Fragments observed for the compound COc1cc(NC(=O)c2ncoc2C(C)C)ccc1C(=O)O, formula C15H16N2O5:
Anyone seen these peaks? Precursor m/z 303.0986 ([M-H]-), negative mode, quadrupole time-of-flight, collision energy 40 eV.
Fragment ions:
<peaks>
107.038	1000 (C6H5NO-)
118.029	106 (C7H4NO-)
122.061	968 (C7H8NO-)
134.024	46 (C7H4NO2-)
145.040	40
151.027	178 (C7H5NO3-)
166.051	271 (C8H8NO3-)
172.077	42
178.015	48 (C8H4NO4-)
189.031	45
201.031	124 (C10H5N2O3-)
244.085	26 (C13H12N2O3-)
</peaks>
